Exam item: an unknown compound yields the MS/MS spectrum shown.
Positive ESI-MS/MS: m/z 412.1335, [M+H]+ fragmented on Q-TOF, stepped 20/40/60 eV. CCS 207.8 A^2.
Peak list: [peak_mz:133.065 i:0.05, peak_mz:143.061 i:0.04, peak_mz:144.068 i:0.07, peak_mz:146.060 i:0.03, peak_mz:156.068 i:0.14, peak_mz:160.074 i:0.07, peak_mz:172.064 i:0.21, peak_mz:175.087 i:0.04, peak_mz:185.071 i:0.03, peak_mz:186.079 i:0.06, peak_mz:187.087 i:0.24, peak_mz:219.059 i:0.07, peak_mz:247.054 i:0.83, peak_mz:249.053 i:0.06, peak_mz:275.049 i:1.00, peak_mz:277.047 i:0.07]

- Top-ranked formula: C21H21N3O4S
- Give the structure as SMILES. c1(NC(=O)CSc2nccn(-c3ccc(OC)cc3)c2=O)ccc(OCC)cc1
